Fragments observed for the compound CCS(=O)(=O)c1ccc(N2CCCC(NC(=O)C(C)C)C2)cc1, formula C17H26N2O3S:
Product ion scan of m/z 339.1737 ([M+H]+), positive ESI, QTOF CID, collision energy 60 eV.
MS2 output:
strong (>30%): 159.1045 [C11H13N+]
medium (5-30%): 84.0806 [C5H10N+] 130.0654 [C9H8N+] 131.0726 [C9H9N+] 158.0966 [C11H12N+] 224.0738 [C11H14NO2S+]
Collision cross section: 187.4
